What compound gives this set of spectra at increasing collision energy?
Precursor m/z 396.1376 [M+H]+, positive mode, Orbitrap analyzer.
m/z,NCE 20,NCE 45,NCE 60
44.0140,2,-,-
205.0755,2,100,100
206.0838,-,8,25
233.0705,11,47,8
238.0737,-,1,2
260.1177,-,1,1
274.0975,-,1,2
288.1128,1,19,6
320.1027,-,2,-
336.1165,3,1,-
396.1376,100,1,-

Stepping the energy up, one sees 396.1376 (C21H22N3O3S+) lose its lead to 205.0755 (C14H9N2+).
What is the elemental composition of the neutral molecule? C21H21N3O3S
Write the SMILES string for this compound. COC(=O)C(CCSC)NC(=O)c1cc(-c2ccccn2)nc2ccccc12
